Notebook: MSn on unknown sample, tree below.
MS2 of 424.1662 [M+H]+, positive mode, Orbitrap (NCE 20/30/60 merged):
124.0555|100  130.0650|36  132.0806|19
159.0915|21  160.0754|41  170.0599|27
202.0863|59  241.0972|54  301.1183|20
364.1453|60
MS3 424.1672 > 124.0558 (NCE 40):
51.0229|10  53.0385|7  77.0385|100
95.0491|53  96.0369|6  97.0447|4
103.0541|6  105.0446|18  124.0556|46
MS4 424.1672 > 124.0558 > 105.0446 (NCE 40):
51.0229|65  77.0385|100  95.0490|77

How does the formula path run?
C23H23FN3O4+ -(C16H16N2O4)-> C7H7FN+
{"formula": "C23H22FN3O4", "class": "Hybrid peptides", "name": "EiM08-09419", "smiles": "COC(=O)C(Cc1c[nH]c2ccccc12)NC(=O)C1CC(=O)N(c2ccccc2F)C1"}
